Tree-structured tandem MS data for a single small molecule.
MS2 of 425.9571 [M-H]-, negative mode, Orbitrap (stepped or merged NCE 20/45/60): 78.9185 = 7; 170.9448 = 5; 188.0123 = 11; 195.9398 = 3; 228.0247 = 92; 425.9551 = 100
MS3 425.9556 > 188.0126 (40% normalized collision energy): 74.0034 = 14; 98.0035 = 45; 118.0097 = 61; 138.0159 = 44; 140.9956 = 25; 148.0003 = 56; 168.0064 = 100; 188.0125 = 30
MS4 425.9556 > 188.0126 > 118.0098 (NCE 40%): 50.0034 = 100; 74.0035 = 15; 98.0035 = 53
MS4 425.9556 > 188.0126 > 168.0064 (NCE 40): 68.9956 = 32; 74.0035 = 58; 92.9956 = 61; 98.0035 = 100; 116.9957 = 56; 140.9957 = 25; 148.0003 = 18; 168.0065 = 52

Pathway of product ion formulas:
C15H7BrF6NO2- -(C7H5BrF2O2)-> C8H2F4N- -(FH)-> C8HF3N-
Q: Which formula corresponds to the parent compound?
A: C15H8BrF6NO2
Q: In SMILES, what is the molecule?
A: O=C(Nc1cc(C(F)(F)F)ccc1C(F)(F)F)c1cc(Br)ccc1O
